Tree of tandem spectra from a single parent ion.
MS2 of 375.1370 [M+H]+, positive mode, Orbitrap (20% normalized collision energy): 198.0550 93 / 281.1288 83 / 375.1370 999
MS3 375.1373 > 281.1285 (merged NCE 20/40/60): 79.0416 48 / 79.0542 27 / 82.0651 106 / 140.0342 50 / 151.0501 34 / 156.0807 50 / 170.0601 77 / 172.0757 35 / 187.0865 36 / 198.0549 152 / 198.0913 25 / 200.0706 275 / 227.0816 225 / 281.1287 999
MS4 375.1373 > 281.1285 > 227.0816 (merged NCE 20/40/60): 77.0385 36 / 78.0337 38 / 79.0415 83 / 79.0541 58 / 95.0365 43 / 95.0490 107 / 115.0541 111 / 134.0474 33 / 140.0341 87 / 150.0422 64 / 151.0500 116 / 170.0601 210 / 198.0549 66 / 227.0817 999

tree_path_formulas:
C19H23N2O4S+ -(C2H6O2S)-> C17H17N2O2+ -(C4H6)-> C13H11N2O2+
Write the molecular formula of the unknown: C19H22N2O4S. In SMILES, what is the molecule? CCS(=O)(=O)C1CCN(C(=O)c2cnccc2Oc2ccccc2)CC1.
